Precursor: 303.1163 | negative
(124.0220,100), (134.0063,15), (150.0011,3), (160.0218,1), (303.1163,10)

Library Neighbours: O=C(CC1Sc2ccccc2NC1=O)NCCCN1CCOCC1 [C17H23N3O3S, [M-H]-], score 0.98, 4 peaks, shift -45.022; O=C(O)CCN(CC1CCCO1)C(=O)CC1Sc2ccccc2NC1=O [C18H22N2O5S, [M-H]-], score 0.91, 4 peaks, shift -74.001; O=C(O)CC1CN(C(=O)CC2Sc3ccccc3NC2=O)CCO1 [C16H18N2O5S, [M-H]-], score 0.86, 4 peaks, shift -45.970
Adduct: [M-H]-
Neutral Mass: 304.1245
Formula: C16H20N2O2S
Fragments: 150.0011 C7H4NOS-; 134.0063 C7H4NS-; 124.0220 C6H6NS-
Name: N-cyclohexyl-2-(3-oxo-3,4-dihydro-2H-1,4-benzothiazin-2-yl)acetamide
Smiles: C1CCC(NC(=O)CC2Sc3ccccc3NC2=O)CC1
Instrument: Orbitrap ID-X
Collision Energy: NCE 15/20/30/60 merged
